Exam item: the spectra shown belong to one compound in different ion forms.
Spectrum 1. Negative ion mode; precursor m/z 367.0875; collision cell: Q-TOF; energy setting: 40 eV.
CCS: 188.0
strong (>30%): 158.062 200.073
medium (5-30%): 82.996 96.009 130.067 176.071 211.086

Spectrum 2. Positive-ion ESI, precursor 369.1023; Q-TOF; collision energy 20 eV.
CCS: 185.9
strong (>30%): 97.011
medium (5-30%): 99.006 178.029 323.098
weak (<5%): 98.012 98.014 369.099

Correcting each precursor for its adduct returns 368.0948 from 367.0875 as [M-H]-; 368.0950 from 369.1023 as [M+H]+.
Q: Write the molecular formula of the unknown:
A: C18H16N4O3S
Q: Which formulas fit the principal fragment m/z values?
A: from the [M+H]+ precursor, 323.098 C17H15N4OS+; 99.006 C4H3O3+; 97.011 C5H5S+
Q: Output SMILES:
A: O=C(O)C1Cc2ccccc2CN1C(=O)c1cn(Cc2cccs2)nn1
